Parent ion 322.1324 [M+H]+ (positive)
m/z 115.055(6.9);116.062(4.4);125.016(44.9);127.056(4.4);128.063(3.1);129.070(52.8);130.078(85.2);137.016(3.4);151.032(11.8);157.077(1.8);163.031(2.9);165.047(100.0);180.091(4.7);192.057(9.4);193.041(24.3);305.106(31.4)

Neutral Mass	321.1244
Formula	C16H20ClN3O2
Fragments	305.106 C16H18ClN2O2+; 165.047 C10H10Cl+; 130.078 C10H10+; 129.070 C10H9+; 125.016 C7H6Cl+
Groups	amide; urea; benzene ring; pyrrolidine; aryl chloride
Smiles	NC(=O)N1CCC(NC(=O)C2(Cc3ccccc3Cl)CC2)C1
Instrument	Bruker timsTOF Pro 2
Collision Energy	40 eV
Ccs	170.5
